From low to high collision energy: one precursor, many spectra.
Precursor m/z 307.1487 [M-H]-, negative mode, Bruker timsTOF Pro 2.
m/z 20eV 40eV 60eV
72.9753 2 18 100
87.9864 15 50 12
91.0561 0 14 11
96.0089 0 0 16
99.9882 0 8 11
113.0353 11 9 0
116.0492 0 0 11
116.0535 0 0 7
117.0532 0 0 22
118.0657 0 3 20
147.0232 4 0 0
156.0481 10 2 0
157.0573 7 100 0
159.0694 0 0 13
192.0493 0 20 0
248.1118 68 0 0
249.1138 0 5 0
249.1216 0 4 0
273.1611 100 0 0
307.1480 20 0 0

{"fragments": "248.1118 C14H18NOS-; 192.0493 C10H10NOS-; 159.0694 C10H9NO-; 157.0573 C7H11NOS-; 118.0657 C8H8N-; 116.0492 C8H6N-; 99.9882 C3H2NOS-; 91.0561 C7H7-", "formula": "C16H24N2O2S", "smiles": "CC(C)(C)C(Cc1ccccc1)NC(=O)CSCC(N)=O"}
